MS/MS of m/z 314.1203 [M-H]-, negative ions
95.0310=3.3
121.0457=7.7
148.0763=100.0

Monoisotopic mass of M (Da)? 315.1271
Suggest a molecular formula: C18H18FNO3
Top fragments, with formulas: 148.0763 C9H10NO-, 121.0457 C8H6F-, 95.0310 C6H4F-
Inferred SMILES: CCc1ccccc1C(=O)NC(CC(=O)O)c1ccc(F)cc1
Instrument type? Bruker timsTOF Pro 2
Energy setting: 40 eV
CCS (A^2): 177.9
